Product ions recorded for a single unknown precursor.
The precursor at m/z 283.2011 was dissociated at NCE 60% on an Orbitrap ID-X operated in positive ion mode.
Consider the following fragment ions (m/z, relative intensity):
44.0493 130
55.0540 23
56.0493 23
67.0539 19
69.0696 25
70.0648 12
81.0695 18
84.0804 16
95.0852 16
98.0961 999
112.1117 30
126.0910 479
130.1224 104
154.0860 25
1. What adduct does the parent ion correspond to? [M+H]+
2. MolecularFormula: C15H26N2O3
3. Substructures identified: amide, lactam, alcohol, piperidine
4. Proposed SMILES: O=C1CCCCCN1CC(=O)N1CCCCC1CCO
